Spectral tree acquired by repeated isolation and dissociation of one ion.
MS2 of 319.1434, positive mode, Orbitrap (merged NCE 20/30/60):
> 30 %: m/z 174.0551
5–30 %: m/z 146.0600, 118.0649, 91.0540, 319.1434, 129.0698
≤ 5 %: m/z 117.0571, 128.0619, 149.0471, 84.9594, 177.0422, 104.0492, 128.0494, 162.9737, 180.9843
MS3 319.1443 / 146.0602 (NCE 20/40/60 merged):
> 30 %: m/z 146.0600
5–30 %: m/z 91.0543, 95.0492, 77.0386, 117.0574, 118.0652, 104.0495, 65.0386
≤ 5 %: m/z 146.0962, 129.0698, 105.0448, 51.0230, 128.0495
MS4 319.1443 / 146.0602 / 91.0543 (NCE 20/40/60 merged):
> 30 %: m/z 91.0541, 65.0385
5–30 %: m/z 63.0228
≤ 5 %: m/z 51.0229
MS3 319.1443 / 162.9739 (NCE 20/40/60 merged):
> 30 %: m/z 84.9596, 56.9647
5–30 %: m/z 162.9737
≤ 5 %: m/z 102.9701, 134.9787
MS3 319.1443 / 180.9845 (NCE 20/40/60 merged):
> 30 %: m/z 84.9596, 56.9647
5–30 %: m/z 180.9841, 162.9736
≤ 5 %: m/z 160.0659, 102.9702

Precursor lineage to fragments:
C20H19N2O2+, minus C11H11NO gives C9H8NO+, minus C2HNO gives C7H7+
adduct	[M+H]+
formula	C20H18N2O2
smiles	COc1c(C(=O)N2CC=C(c3ccccc3)C2)[nH]c2ccccc12
